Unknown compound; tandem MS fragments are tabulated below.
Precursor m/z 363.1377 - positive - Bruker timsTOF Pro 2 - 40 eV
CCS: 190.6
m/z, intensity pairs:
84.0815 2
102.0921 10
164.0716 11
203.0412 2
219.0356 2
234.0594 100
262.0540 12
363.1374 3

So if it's [M+H]+, the molecule itself is 363.1377 - 1.0073 = 362.1304 Da.
101 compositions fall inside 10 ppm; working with C18H22N2O4S (+1.1 ppm; RDBE 9).
Formulas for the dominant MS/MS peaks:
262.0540 C13H12NO3S+, loss of C5H11NO
234.0594 C12H12NO2S+, loss of C6H11NO2
102.0921 C5H12NO+, loss of C13H11NO3S
Suggested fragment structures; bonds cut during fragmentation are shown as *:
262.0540 *C(=O)Cc1csc(-c2ccc(OC)c(OC)c2)n1
234.0594 *Cc1csc(-c2ccc(OC)c(OC)c2)n1
102.0921 *N1CCOC(C)C1
Result: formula C18H22N2O4S, SMILES COc1ccc(-c2nc(CC(=O)N3CCOC(C)C3)cs2)cc1OC
Spatial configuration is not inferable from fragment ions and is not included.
